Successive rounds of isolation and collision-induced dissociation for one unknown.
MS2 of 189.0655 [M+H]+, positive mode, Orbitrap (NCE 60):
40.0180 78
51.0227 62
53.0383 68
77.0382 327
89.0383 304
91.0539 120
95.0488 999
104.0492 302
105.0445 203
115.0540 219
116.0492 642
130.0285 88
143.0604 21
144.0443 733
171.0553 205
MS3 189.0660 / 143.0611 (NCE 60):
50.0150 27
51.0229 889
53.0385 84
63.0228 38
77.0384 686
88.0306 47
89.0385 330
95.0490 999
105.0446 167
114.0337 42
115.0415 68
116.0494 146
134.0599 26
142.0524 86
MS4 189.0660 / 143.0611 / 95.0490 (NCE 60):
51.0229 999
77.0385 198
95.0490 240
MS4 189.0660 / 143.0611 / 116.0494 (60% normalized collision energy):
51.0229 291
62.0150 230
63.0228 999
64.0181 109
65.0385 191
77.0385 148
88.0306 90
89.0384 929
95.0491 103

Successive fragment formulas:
C10H9N2O2+, minus CH2O2 gives C9H7N2+, minus CHN gives C8H6N+
{"formula": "C10H8N2O2", "smiles": "c1(C(=O)O)cn[nH]c1-c1ccccc1"}
